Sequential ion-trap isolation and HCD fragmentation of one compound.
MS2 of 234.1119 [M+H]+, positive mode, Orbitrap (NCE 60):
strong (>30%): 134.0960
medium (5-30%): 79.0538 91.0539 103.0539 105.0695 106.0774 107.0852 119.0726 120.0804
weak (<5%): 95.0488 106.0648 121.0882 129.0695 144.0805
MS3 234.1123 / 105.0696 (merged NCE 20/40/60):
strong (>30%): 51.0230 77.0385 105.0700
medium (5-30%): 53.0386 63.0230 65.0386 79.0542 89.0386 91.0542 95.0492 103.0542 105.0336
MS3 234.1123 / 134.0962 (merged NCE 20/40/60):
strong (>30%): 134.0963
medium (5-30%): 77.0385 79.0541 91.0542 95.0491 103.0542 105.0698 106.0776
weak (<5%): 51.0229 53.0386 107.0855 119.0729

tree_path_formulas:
C13H16NO3+, minus C5H7NO3 gives C8H9+
C13H16NO3+, minus C4H4O3 gives C9H12N+
{"formula": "C13H15NO3", "smiles": "Cc1ccc(N2CC(C(=O)O)CC2=O)cc1C"}
